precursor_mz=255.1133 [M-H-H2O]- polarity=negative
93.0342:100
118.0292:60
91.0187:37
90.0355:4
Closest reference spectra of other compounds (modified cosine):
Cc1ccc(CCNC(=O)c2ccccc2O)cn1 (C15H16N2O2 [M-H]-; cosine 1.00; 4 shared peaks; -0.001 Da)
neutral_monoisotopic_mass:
274.1317
Empirical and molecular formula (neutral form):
C15H18N2O3
Elucidated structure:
c12c(O)cccc1C(NC(=O)C1CN(C(C)=O)C1)CC2
Which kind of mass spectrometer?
Bruker timsTOF Pro 2
Which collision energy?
60 eV
CCS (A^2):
163.6
